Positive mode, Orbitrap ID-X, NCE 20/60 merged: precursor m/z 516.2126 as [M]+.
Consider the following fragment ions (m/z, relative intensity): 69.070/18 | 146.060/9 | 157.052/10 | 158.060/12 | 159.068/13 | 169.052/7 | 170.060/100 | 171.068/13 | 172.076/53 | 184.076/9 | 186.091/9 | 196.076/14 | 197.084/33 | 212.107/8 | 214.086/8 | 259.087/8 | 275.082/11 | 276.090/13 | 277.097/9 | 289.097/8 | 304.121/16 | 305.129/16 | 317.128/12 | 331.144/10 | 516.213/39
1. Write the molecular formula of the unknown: C29H30N3O6+
2. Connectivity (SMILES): CCN1C(=CC=Cc2oc3ccccc3[n+]2CCCCCC(=O)ON2C(=O)CCC2=O)Oc2ccccc21
3. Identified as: CY2-SE
